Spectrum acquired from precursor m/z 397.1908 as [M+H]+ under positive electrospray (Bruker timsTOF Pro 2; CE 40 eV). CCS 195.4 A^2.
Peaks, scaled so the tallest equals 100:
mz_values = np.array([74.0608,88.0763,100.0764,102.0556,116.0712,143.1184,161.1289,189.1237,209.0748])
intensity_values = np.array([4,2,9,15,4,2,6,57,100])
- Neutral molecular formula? C18H28N4O4S
- SMILES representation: CN(CC(=O)O)CC1CN(C(=O)Nc2ncc(C3CCCCC3)s2)CCO1
